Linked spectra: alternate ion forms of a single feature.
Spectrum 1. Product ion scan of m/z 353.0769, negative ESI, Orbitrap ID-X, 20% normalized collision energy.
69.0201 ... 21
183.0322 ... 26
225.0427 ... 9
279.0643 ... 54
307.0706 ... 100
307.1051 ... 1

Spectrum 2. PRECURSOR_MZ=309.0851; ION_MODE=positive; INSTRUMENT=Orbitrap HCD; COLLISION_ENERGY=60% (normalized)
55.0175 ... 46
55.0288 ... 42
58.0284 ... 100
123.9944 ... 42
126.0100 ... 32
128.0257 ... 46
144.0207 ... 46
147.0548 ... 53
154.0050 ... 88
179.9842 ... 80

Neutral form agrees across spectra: 308.0787 from 353.0769 as [M+HCOO]-, 308.0778 from 309.0851 as [M+H]+.
Empirical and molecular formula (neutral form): C12H13ClN6O2
Which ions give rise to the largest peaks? from the [M+H]+ precursor, 179.9842 C8H3ClNO2+; 154.0050 C7H5ClNO+; 147.0548 C8H7N2O+; 58.0284 C2H4NO+; 55.0175 C3H3O+
Enter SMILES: CNC(=O)c1cc(NC(=O)CCn2cnnn2)ccc1Cl
